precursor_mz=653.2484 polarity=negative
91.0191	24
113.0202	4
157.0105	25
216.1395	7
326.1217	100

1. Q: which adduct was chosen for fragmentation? [2M-H]-
2. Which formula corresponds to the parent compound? C16H19F2NO4
3. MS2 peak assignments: 216.1395 C14H18NO-; 157.0105 C7H3F2O2-; 91.0191 C6H3O-
4. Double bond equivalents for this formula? 7
5. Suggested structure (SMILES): CC1C(C(=O)O)CCC(C)N1Cc1cccc2c1OC(F)(F)O2
6. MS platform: Bruker timsTOF Pro 2
7. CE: 60 eV
8. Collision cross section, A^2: 246.2
